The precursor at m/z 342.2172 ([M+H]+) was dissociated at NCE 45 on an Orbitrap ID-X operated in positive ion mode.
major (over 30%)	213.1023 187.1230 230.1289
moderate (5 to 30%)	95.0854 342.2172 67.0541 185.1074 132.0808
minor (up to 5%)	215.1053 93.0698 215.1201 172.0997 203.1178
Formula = C20H27N3O2
Name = 2,3-diethyl-N-[(1s,4s)-4-(hydroxymethyl)cyclohexyl]quinoxaline-6-carboxamide
Smiles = CCc1nc2ccc(C(=O)NC3CCC(CO)CC3)cc2nc1CC
